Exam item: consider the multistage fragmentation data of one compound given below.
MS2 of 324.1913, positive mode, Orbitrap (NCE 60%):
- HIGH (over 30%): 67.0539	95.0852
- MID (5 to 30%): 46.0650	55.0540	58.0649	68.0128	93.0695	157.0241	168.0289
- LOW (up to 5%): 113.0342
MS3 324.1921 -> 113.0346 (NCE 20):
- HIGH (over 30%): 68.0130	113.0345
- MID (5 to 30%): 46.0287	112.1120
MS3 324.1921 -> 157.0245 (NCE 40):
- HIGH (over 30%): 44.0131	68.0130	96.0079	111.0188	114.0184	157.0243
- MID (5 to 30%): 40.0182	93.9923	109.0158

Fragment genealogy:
C16H26N3O4+ -(C12H21NO2)-> C4H5N2O2+
C16H26N3O4+ -(C11H21N)-> C5H5N2O4+
ADDUCT	[M+H]+
FORMULA	C16H25N3O4
SMILES	CCOC(=O)c1cc(C(=O)NCC2(CN(C)C)CCCC2)on1
